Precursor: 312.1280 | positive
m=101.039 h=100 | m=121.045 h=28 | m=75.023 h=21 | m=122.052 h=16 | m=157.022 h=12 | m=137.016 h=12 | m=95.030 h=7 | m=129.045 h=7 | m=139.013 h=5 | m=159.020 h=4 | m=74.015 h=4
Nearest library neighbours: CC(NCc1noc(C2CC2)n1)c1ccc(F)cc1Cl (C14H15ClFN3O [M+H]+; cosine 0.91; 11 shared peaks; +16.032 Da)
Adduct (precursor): [M+H]+
What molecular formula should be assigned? C15H19ClFN3O
What's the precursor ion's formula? C15H20ClFN3O+
Note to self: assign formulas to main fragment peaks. 121.045 C8H6F+; 101.039 C8H5+; 75.023 C6H3+
Top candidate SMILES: CC(NCc1nc(C(C)(C)C)no1)c1ccc(F)cc1Cl
Instrument: Bruker timsTOF Pro 2
Energy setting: 60 eV
Collision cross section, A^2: 175.7
